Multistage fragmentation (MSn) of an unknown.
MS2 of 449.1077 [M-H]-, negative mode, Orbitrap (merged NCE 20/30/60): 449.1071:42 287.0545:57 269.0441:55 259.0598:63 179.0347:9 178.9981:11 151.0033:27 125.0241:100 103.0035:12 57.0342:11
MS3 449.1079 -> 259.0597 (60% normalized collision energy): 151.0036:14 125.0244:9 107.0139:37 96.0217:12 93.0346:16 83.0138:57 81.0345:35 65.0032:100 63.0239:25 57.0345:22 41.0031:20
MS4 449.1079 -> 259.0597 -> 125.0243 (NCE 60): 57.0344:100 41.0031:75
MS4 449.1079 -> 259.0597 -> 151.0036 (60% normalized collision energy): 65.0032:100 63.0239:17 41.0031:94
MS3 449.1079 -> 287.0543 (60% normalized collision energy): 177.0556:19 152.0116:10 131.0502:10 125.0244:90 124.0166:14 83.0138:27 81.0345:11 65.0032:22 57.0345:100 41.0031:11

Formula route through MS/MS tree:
C21H21O11- -(C7H10O6)-> C14H11O5- -(C8H6O2)-> C6H5O3-
C21H21O11- -(C7H10O6)-> C14H11O5- -(C7H8O)-> C7H3O4-
C21H21O11- -(C6H10O5)-> C15H11O6-
- Molecular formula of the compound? C21H22O11
- Biosynthetic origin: Shikimates and Phenylpropanoids / Flavonoids
- Name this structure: Hovetrichoside C
- Top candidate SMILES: C1(O)C(O)C(CO)OC(Oc2cc(O)cc3c2C(=O)C(O)(Cc2ccc(O)cc2)O3)C1O
